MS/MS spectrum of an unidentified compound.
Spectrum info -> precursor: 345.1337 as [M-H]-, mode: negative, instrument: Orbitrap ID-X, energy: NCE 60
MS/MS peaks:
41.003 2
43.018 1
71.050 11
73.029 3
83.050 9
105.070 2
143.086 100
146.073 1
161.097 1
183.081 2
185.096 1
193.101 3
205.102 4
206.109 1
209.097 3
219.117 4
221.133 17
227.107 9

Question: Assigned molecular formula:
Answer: C19H22O6
Question: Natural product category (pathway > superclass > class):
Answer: Terpenoids / Diterpenoids
Question: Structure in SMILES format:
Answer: C=C1CC23CC1(O)CCC2C12C=CC(O)C(C)(C(=O)O1)C2C3C(=O)O
Question: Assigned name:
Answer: Gibberellins
